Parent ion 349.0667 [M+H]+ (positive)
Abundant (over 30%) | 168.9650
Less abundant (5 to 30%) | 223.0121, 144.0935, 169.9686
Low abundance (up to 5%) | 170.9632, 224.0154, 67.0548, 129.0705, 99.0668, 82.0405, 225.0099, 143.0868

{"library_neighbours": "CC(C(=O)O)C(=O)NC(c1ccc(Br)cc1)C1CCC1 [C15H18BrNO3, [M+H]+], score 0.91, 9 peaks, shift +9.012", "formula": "C15H17BrN4O", "fragments": "223.0121 C11H12Br+; 168.9650 C7H6Br+; 144.0935 C11H12+; 67.0548 C5H7+", "rdbe": "9", "smiles": "O=C(NCc1nnc[nH]1)C1(c2cccc(Br)c2)CCCC1", "name": "1-(3-bromophenyl)-N-[(4H-1,2,4-triazol-3-yl)methyl]cyclopentane-1-carboxamide", "instrument": "Bruker timsTOF Pro 2", "collision_energy": "40 eV", "ccs": "177.6"}
